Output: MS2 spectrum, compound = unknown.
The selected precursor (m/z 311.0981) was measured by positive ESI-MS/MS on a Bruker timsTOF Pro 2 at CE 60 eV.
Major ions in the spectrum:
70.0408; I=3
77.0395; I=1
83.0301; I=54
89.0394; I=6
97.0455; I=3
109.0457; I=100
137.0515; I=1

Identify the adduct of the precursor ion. [M+H]+
Precursor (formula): C13H16FN4O2S+
Exercise: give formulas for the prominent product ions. 109.0457 C7H6F+; 70.0408 C2H4N3+
Neutral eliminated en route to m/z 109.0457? C6H10N4O2S
Substructure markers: 109.0457 = fluorobenzyl
Candidate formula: C13H15FN4O2S
RDBE: 8
Which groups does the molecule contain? sulfonamide, benzene ring, pyrrolidine, aryl fluoride
Assigned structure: Cc1ccc(F)c(S(=O)(=O)N2CCC(n3cncn3)C2)c1
